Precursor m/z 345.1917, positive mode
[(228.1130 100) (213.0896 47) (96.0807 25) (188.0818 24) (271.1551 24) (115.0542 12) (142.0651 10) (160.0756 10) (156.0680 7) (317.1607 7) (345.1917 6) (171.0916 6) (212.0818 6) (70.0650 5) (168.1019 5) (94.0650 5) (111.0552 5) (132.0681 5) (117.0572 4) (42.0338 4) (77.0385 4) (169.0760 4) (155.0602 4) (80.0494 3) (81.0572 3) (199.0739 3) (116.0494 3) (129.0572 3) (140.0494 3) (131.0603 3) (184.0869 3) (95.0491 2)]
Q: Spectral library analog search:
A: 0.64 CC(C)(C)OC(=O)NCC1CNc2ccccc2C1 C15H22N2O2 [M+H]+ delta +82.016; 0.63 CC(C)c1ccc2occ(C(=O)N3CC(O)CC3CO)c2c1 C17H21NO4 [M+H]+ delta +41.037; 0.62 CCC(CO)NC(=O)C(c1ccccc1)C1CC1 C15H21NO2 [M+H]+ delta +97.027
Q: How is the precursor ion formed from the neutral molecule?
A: [M+H]+
Q: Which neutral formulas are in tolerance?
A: C15H28ClF3N2O (+0.6 ppm), C14H28F3N2O2P (+1.1 ppm), C18H24N4O3 (-1.2 ppm), C10H26ClFN8O2 (-2.0 ppm), C11H21FN10O2 (+3.3 ppm); 23 CHNOPSFCl formulas within 5 ppm
Q: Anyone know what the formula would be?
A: C18H24N4O3
Q: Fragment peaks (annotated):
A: 228.1130 C13H14N3O+; 213.0896 C12H11N3O+; 96.0807 C6H10N+
Q: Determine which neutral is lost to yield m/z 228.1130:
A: C5H11NO2
Q: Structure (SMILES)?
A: CCOC(=O)CN1CCC(c2nn(C)c(=O)n2-c2ccccc2)CC1
Q: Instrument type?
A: Orbitrap ID-X, MSn scans merged into one pseudo-MS2
Q: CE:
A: stepped or merged NCE 20/40/45/60
